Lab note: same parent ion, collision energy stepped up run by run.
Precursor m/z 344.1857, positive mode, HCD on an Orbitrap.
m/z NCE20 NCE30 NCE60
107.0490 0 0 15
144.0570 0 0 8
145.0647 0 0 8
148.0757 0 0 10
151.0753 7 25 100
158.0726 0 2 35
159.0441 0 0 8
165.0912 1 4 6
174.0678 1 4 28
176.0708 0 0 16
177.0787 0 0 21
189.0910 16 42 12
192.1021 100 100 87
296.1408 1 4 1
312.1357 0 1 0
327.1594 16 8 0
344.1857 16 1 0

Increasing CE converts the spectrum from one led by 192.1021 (C11H14NO2+) to one led by 151.0753 (C9H11O2+).
Q: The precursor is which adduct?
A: [M+H]+
Q: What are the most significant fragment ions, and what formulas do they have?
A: 327.1594 C20H23O4+, 192.1021 C11H14NO2+, 189.0910 C12H13O2+, 177.0787 C10H11NO2+, 176.0708 C10H10NO2+, 174.0678 C11H10O2+, 158.0726 C11H10O+, 151.0753 C9H11O2+
Q: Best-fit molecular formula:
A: C20H25NO4
Q: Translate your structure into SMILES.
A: COc1ccc(CC2NCCc3cc(OC)c(OC)cc32)cc1OC
Q: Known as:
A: Tetrahydropapaverine
